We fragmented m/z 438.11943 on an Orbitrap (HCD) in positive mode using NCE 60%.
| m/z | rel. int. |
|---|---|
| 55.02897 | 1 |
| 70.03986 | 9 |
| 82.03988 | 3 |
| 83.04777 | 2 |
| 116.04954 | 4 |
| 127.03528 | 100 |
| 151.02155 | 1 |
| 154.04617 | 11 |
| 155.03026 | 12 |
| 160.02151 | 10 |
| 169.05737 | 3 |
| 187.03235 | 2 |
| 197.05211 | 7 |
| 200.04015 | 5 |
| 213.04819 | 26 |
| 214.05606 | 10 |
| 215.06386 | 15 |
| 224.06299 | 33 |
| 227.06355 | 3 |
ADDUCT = [M+H]+
CANDIDATE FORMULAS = C22H17F2N5OS (-0.1 ppm), C17H12F5N9 (-3.3 ppm), C27H14F3N3 (-4.2 ppm); 122 CHNOPSFCl formulas within 5 ppm
FORMULA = C22H17F2N5OS
CLASS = Phenylpropanes
GROUPS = alcohol, nitrile, benzene ring, thiazole, aryl fluoride
SMILES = CC(c1nc(-c2ccc(C#N)cc2)cs1)C(O)(Cn1cncn1)c1cc(F)ccc1F
NAME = Isavuconazole
